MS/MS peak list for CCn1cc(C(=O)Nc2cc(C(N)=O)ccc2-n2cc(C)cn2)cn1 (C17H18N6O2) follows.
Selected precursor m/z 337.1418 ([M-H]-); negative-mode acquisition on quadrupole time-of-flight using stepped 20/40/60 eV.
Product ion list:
* [337.142,100] [C17H17N6O2-]
* [292.120,4] [C16H14N5O-]
* [255.089,8] [C13H11N4O2-]
* [241.074,6] [C12H9N4O2-]
* [215.094,6] [C11H11N4O-]
* [188.083,25] [C10H10N3O-]
* [186.068,8] [C10H8N3O-]
* [173.060,9]
* [170.073,11] [C10H8N3-]
* [168.056,2] [C10H6N3-]
* [155.049,4]
* [145.077,14]
* [143.061,3]
* [130.054,6]
* [95.061,3] [C5H7N2-]
* [81.046,23] [C4H5N2-]
CCS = 185.8
